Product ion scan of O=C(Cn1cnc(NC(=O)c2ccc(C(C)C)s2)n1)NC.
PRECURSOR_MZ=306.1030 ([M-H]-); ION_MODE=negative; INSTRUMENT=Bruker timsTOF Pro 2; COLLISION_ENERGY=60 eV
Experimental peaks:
Ion m/z  Intensity
125.044  999
177.013  799
109.016  696
178.021  319
193.043  96
CCS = 178.2
